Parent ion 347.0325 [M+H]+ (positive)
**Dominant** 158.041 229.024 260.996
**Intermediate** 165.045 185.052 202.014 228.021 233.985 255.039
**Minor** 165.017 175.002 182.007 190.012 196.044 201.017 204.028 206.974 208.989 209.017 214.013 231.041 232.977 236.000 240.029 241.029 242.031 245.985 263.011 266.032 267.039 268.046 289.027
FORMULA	C16H11FN2O2S2
FRAGMENTS	260.996 C12H6FN2S2+; 229.024 C12H6FN2S+; 214.013 C12H5FNS+
RDBE	12
NAME	3-{[5-(4-fluorophenyl)thieno[2,3-d]pyrimidin-4-yl]sulfanyl}oxolan-2-one
SMILES	O=C1OCCC1Sc1ncnc2scc(-c3ccc(F)cc3)c12
INSTRUMENT	Bruker timsTOF Pro 2
COLLISION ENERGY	60 eV
CCS	171.0
